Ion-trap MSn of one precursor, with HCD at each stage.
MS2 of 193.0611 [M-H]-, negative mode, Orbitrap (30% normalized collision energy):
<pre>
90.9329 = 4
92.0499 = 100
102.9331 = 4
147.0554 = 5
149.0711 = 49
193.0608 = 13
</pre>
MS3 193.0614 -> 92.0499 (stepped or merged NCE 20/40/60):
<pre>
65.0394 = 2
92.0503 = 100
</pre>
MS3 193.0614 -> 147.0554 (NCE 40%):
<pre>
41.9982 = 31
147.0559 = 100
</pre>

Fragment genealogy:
C9H9N2O3- -(C3H3NO3)-> C6H6N-
C9H9N2O3- -(CH2O2)-> C8H7N2O-
FORMULA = C9H10N2O3
SMILES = c1cc(C(=O)NCC(=O)O)ccc1N
NAME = 4-Aminohippuric acid
REPORTED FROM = Daphnia magna
